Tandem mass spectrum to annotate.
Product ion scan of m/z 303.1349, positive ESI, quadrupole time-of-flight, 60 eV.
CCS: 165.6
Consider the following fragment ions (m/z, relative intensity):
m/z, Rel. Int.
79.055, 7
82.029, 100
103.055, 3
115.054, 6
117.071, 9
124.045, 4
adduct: [M+H]+
fragments: 117.071 C9H9+; 115.054 C9H7+; 82.029 C4H4NO+; 79.055 C6H7+
formula: C16H18N2O4
groups: carboxylic acid, amide, benzene ring
smiles: c1ccccc1C(C)(CNC(=O)c1c(C)noc1C)C(=O)O
